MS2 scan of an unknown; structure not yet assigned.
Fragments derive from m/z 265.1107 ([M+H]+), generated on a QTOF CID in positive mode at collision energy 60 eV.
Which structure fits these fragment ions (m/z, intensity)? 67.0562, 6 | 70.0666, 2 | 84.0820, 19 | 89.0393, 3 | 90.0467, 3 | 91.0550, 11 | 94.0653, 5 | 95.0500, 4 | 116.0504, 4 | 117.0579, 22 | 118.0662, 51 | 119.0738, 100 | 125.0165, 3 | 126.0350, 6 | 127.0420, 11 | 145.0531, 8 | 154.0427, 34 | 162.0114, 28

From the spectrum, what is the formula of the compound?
C14H17ClN2O
Structure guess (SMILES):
NC1CCCC1C(=O)N1CCc2ccc(Cl)cc21
